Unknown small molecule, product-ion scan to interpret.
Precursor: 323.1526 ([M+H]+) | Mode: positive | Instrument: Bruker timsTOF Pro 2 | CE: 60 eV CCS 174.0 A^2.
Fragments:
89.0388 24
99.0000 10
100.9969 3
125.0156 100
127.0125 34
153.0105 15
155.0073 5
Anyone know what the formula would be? C17H23ClN2O2
Which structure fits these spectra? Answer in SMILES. CC(=O)NC(C)C1CCN(C(=O)c2cccc(Cl)c2C)CC1
